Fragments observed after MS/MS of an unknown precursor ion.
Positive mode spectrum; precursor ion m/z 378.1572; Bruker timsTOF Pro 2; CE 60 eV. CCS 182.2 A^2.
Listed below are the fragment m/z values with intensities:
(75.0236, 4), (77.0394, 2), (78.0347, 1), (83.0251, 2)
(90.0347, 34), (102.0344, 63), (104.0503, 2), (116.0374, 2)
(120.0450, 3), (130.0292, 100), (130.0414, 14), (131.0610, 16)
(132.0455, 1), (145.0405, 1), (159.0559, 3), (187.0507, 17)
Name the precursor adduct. [M+H]+
neutral_monoisotopic_mass: 377.1488
The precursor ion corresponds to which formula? C20H20N5O3+
Write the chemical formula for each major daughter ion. 130.0292 C8H4NO+; 102.0344 C7H4N+; 90.0347 C6H4N+
What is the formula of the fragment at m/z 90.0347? C6H4N+
Which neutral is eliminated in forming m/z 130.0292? C12H16N4O2
Hallmark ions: 77.0394 = phenyl
Which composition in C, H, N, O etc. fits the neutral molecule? C20H19N5O3
double_bond_equivalents: 14
What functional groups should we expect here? amide; benzene ring; pyridine; piperazine
Structure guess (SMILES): Cc1noc(-c2ccccc2C(=O)N2CCN(C(=O)c3ccccn3)CC2)n1
